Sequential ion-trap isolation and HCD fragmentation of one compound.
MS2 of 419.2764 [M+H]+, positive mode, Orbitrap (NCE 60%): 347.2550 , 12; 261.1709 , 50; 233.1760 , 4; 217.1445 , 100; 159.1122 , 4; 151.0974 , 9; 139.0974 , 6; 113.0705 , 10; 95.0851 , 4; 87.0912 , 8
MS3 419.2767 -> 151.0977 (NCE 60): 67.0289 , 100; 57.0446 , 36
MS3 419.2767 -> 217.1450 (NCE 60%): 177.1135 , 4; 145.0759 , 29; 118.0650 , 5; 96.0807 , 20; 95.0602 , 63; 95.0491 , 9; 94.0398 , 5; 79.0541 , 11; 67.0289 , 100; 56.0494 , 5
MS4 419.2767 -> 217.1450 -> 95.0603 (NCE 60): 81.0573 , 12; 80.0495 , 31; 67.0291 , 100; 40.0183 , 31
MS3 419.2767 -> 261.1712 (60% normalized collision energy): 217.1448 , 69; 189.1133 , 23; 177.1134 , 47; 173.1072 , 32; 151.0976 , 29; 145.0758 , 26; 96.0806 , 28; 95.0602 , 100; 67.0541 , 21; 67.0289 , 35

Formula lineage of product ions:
C21H35N6O3+ -(C14H24N2O3)-> C7H11N4+
C21H35N6O3+ -(C9H18N2O3)-> C12H17N4+ -(C7H10N2)-> C5H7N2+
C21H35N6O3+ -(C7H14N2O2)-> C14H21N4O+
{"formula": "C21H34N6O3", "smiles": "CCNc1cc(N2CCCC(CCC(=O)N3CCN(C(=O)OCC)CC3)C2)ncn1"}
